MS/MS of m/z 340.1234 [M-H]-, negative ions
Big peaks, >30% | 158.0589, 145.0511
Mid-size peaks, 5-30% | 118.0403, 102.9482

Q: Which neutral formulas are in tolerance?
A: C17H19N5OS (-1.0 ppm), C11H18F3N5O4 (-1.2 ppm), C14H17F2N5O3 (+2.1 ppm), C12H19F4N5S (+2.8 ppm); 26 CHNOPSFCl formulas within 5 ppm
Q: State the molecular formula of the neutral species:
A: C17H19N5OS
Q: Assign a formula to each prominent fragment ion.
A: 158.0589 C8H6N4-, 145.0511 C7H5N4-
Q: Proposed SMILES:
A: c1cnc2ncnc(NCC(c3ccsc3)N3CCOCC3)c2c1
Q: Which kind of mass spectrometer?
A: Orbitrap ID-X
Q: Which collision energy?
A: NCE 60
